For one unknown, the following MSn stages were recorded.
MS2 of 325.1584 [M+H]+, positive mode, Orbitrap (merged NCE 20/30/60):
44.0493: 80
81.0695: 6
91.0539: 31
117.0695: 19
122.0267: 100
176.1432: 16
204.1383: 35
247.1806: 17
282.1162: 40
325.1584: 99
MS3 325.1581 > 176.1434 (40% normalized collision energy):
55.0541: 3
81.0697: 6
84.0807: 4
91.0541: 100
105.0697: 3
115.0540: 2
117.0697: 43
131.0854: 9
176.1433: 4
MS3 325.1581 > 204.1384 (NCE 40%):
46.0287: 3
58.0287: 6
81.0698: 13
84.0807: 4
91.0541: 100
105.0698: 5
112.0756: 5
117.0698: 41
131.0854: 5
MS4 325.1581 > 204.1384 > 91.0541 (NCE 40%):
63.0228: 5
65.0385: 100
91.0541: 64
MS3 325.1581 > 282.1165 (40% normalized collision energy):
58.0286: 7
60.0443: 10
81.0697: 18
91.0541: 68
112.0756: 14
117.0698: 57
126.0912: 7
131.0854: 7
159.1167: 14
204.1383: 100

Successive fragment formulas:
C16H25N2O3S+ -(C4H7NO3S)-> C12H18N+
C16H25N2O3S+ -(C3H7NO2S)-> C13H18NO+ -(C6H11NO)-> C7H7+
C16H25N2O3S+ -(C2H5N)-> C14H20NO3S+
Provide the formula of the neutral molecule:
C16H24N2O3S
In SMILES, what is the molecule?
CN(CC(=O)N1CCCCC(c2ccccc2)C1)S(C)(=O)=O
